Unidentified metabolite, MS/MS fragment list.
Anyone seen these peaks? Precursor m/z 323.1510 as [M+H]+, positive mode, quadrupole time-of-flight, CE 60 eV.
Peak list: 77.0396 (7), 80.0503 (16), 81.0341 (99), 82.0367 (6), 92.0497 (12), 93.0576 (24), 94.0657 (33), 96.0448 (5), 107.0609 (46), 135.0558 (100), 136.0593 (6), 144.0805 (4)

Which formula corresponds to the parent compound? C18H18N4O2
Give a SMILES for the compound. O=C(c1n[nH]c2c1CCC2)N(Cc1cccnc1)Cc1ccco1
